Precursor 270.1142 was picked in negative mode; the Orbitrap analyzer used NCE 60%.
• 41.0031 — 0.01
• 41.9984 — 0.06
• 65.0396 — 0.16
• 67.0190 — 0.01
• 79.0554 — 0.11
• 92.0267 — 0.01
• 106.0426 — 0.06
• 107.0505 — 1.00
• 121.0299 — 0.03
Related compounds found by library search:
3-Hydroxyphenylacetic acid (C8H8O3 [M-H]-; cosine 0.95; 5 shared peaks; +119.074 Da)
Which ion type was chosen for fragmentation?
[M-H]-
neutral_monoisotopic_mass:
271.1208
Formula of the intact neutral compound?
C16H17NO3
SMILES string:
c1cc(O)cc(CC(=O)NCc2cccc(OC)c2)c1
